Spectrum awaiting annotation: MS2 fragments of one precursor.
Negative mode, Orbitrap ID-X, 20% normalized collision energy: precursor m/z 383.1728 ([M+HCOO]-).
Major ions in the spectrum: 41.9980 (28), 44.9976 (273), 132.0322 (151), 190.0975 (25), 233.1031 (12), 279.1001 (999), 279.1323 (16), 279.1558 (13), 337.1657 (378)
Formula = C19H22N4O2
Smiles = CN(C)Cc1noc2ccc(NC(=O)NCCc3ccccc3)cc12
